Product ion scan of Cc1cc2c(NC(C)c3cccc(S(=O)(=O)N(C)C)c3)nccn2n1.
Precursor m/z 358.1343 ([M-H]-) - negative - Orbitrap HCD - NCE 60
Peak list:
299.0597 (77, C14H11N4O2S-), 253.1090 (71), 235.0983 (129, C14H11N4-), 173.0830 (44, C9H9N4-), 147.0670 (227, C7H7N4-), 146.0719 (32, C8H8N3-), 132.0561 (73, C7H6N3-), 108.0120 (660, C2H6NO2S-), 106.0406 (999), 91.0298 (33), 64.9698 (421, HO2S-), 63.9620 (367, O2S-)
